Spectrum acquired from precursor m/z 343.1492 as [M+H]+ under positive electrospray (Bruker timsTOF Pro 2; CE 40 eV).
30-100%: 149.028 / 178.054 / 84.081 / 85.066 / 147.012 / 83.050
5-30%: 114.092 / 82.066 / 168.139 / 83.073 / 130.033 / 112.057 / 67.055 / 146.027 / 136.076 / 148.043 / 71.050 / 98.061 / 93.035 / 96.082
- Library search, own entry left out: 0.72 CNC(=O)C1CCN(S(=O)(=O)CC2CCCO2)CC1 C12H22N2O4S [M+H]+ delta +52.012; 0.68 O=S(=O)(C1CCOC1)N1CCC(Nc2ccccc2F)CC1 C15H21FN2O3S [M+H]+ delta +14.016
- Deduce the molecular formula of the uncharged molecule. C16H23FN2O3S
- Precursor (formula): C16H24FN2O3S+
- Structure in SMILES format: O=S(=O)(CC1CCCO1)N1CCC(Nc2ccccc2F)CC1
